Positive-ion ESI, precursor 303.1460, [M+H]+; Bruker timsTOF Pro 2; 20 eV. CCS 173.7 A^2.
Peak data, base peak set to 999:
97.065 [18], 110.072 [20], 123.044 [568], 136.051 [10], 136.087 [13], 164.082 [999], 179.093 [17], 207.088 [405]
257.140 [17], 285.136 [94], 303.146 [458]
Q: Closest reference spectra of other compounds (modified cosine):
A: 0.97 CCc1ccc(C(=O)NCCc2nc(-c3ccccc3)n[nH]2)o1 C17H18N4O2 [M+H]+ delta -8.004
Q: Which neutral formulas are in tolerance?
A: C8H24ClN6O2P (+0.1 ppm), C15H18N4O3 (+2.8 ppm), C15H26O2S2 (+4.3 ppm), C11H22F3N2O2P (+5.4 ppm), C12H24F2O4S (+7.9 ppm); 31 CHNOPSFCl formulas within 10 ppm
Q: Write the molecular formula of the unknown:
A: C15H18N4O3
Q: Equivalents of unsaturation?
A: 9
Q: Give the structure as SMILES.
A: CCc1ccc(C(=O)NC2CCN(c3cnn(C)c3)C2=O)o1
